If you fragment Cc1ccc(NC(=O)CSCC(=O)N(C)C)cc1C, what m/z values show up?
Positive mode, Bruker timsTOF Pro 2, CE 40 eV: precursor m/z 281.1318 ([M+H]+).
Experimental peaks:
m/e	height
86.060	13
90.038	6
105.071	3
107.073	2
118.033	5
122.096	10
132.048	100
132.081	2
134.045	8
134.097	100
160.076	18
166.069	6
CCS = 168.2
